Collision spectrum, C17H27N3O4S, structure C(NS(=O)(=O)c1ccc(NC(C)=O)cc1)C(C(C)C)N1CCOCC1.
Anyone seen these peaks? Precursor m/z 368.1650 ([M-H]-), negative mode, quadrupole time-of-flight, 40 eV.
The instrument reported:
# abundant, over 30%
133.0536 [C8H7NO-], 134.0618 [C8H8NO-], 149.0481, 198.0232 [C8H8NO3S-], 368.1667 [C17H26N3O4S-]
# less abundant, 5 to 30%
92.0507 [C6H6N-], 148.0643, 197.0017 [C7H5N2O3S-], 197.0142 [C8H7NO3S-], 326.1521 [C15H24N3O3S-]
# low abundance, up to 5%
118.0288 [C7H4NO-]
Collision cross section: 192.1
